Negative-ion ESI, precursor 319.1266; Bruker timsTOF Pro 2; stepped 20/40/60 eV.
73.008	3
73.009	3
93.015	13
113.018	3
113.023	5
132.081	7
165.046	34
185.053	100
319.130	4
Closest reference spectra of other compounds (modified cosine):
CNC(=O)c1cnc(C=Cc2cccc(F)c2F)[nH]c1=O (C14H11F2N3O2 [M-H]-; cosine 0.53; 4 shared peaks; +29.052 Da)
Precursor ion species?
[M-H]-
Which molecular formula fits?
C17H18F2N2O2
Peak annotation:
185.053 C8H7F2N2O-; 132.081 C9H10N-; 113.023 C6H3F2-; 93.015 C6H2F-
Top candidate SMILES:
C(O)C(Cc1ccccc1)NC(=O)NCc1cc(F)ccc1F
